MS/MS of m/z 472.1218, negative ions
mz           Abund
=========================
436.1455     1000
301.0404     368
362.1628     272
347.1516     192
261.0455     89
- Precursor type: [M+Cl]-
- If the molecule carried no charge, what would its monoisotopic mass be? 437.1522
- Formulas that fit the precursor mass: C14H31Cl2FN5O3P (-0.4 ppm), C22H23N5O3S (+0.5 ppm), C20H25FN3O5P (+1.9 ppm), C20H28N3O4PS (-3.2 ppm); 98 CHNOPSFCl formulas within 5 ppm
- Empirical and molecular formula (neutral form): C22H23N5O3S
- What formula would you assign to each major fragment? 436.1455 C22H22N5O3S-; 301.0404 C13H9N4O3S-
- Which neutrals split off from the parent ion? ClH (hydrogen chloride) to 436.1455
- Which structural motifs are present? amide, methoxy, thioether, benzene ring, furan
- What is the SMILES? COc1cccc2cc(-c3nnc(SCC(=O)Nc4ccccc4C(C)C)n3N)oc12
- So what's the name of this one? 2-{[4-amino-5-(7-methoxy-1-benzofuran-2-yl)-4H-1,2,4-triazol-3-yl]sulfanyl}-N-[2-(propan-2-yl)phenyl]acetamide
- Instrument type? Orbitrap ID-X
- Energy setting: 20% (normalized)
